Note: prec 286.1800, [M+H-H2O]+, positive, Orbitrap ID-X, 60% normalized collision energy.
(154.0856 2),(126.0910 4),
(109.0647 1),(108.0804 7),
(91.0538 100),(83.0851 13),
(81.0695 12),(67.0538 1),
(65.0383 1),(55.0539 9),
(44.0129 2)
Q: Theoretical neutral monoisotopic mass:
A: 303.1834
Q: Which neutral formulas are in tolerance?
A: C18H25NO3 (-0.5 ppm), C15H26FNO4 (-4.3 ppm), C11H22FN7O2 (+4.6 ppm); 9 CHNOPSFCl formulas within 5 ppm
Q: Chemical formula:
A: C18H25NO3
Q: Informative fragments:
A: 91.0538 = benzyl/tropylium
Q: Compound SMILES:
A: CC(CCc1ccccc1)NC(=O)C1CCCCC1C(=O)O
Q: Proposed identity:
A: 2-[(4-phenylbutan-2-yl)carbamoyl]cyclohexanecarboxylic acid
